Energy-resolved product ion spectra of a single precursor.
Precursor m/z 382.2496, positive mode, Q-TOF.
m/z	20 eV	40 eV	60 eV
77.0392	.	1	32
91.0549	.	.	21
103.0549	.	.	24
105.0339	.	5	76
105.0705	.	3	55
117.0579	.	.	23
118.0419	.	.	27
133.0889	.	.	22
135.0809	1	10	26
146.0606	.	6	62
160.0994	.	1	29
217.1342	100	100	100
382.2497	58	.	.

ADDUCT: [M+H]+
FORMULA: C23H31N3O2
SMILES: CCN1CCN(c2ccc(C(=O)N(C)CCc3ccccc3OC)cc2)CC1
